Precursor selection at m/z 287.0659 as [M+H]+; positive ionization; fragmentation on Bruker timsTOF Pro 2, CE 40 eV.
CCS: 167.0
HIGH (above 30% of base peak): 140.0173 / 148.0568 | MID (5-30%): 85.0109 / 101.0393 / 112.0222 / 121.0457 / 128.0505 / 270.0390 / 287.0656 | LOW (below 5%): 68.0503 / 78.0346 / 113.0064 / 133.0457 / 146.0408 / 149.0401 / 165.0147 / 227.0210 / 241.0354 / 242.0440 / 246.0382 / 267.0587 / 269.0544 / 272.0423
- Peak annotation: 272.0423 C14H9FN2OS+, 270.0390 C15H9FNOS+, 269.0544 C15H10FN2S+, 121.0457 C8H6F+
- Annotate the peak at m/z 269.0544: C15H10FN2S+
- Losses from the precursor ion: CH3 (a methyl radical) to 272.0423, H3N (ammonia) to 270.0390, H2O (water) to 269.0544
- Write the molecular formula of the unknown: C15H11FN2OS
- RDBE: 11
- Key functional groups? benzene ring; thiophene; pyrimidine; aryl fluoride
- Putative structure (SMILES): Cc1csc2[nH]c(C=Cc3cccc(F)c3)nc(=O)c12
- Which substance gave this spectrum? 2-[2-(3-fluorophenyl)ethenyl]-5-methyl-1H,4H-thieno[2,3-d]pyrimidin-4-one
